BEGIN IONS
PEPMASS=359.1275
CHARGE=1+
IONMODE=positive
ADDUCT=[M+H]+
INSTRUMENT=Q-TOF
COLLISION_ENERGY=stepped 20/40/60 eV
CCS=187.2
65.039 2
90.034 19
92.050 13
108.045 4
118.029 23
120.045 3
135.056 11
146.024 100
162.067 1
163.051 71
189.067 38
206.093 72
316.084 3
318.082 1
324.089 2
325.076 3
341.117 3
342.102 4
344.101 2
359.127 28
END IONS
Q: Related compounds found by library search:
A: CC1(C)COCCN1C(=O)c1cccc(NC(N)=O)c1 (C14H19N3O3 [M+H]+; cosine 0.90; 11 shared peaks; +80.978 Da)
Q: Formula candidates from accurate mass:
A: C18H19ClN4O2 (+1.6 ppm), C18H21F3O2S (-3.4 ppm), C16H20F6S (+3.4 ppm), C11H24ClFN6S2 (+7.2 ppm), C17H24FO3PS (+9.6 ppm); 96 CHNOPSFCl formulas within 10 ppm
Q: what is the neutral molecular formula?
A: C18H19ClN4O2
Q: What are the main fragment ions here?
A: 206.093 C10H12N3O2+; 189.067 C10H9N2O2+; 163.051 C8H7N2O2+; 146.024 C8H4NO2+; 118.029 C7H4NO+
Q: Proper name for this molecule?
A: {3-[2-(3-chlorophenyl)piperazine-1-carbonyl]phenyl}urea
Q: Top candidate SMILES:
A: NC(=O)Nc1cccc(C(=O)N2CCNCC2c2cccc(Cl)c2)c1
